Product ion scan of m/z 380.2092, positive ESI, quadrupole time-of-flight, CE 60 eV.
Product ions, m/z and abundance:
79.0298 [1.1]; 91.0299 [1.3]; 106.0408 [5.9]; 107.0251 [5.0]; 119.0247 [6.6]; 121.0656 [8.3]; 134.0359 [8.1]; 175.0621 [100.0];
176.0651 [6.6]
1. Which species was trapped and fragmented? [M+H]+
2. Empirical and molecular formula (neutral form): C21H25N5O2
3. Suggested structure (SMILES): COc1ccc(C2CCCCCN2C(=O)Nc2ccc3nc(C)nn3c2)cc1
